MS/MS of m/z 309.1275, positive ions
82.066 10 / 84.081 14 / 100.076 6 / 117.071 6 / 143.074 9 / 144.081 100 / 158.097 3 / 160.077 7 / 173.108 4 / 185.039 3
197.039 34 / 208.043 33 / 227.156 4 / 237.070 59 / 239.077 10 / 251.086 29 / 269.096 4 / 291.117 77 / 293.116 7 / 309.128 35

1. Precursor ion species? [M+H]+
2. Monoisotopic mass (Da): 308.1195
3. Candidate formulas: C15H20N2O3S (+2.5 ppm), C14H22ClFO4 (+3.8 ppm), C15H20F4S (-6.4 ppm), C10H18F2N6OS (-9.3 ppm); 41 CHNOPSFCl formulas within 10 ppm
4. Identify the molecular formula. C15H20N2O3S
5. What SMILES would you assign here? CC#CCNc1cccc(S(=O)(=O)N2CCC(O)CC2)c1
6. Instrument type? Bruker timsTOF Pro 2
7. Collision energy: 20 eV
8. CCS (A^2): 172.6
